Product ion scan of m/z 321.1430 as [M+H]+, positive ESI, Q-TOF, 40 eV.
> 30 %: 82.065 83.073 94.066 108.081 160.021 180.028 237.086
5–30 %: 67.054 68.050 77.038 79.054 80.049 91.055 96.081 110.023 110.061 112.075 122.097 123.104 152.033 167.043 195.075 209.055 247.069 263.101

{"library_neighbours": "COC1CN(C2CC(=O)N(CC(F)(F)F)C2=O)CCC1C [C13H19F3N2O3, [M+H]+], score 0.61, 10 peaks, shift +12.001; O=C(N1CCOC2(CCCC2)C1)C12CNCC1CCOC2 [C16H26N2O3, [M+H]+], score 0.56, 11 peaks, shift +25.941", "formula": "C14H19F3N2O3", "fragments": "237.086 C9H12F3N2O2+, 180.028 C6H5F3NO2+, 108.081 C7H10N+, 94.066 C6H8N+, 82.065 C5H8N+", "smiles": "CC1CN(C2CC(=O)N(CC(F)(F)F)C2=O)CC(C2CC2)O1"}
